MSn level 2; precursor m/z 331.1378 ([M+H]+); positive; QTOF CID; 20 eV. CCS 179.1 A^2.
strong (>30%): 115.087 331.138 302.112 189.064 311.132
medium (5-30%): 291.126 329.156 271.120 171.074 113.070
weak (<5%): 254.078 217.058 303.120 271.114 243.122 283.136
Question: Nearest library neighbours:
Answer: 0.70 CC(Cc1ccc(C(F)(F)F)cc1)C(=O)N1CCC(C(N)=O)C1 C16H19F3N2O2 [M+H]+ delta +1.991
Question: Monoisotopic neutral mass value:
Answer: 330.1304
Question: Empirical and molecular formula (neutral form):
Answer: C14H17F3N4O2
Question: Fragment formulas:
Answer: 302.112 C13H15F3N3O2+; 189.064 C8H8F3N2+; 115.087 C5H11N2O+
Question: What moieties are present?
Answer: amide, lactam, pyrazole, trifluoromethyl
Question: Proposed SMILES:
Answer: O=C1CN(C(=O)C2CCc3[nH]nc(C(F)(F)F)c3C2)CN1CC
